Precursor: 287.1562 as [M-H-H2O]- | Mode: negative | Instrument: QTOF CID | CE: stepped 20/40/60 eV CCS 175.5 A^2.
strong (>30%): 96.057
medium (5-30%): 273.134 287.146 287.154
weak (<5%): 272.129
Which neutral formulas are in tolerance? C17H23FN2O2 (-1.0 ppm), C14H24F2N2O3 (-4.8 ppm), C13H19FN8 (+7.7 ppm), C17H26N2OS (-8.3 ppm); 18 CHNOPSFCl formulas within 10 ppm. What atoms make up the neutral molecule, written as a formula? C17H23FN2O2. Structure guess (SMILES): NC1CCCC(C(=O)N2CCOC(c3ccccc3F)C2)C1.
